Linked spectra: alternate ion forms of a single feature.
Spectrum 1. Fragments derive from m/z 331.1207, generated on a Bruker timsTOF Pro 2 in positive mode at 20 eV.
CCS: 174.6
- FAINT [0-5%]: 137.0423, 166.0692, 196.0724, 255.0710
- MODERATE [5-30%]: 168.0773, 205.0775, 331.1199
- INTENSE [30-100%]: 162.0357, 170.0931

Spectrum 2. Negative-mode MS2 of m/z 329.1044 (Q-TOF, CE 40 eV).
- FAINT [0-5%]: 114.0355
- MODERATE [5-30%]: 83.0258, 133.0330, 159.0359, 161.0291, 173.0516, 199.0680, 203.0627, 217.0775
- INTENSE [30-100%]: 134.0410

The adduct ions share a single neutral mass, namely 330.1134 from 331.1207 as [M+H]+; 330.1117 from 329.1044 as [M-H]-.
Formula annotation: C16H15FN4O3
Fragment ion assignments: from the [M-H]- precursor, 203.0627 C11H8FN2O-; 199.0680 C12H8FN2-; 159.0359 C9H4FN2-; 134.0410 C8H5FN-; 133.0330 C8H4FN-
Predicted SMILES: Cc1nnc(C2CN(C(=O)c3cc4c(F)cccc4[nH]3)CCO2)o1
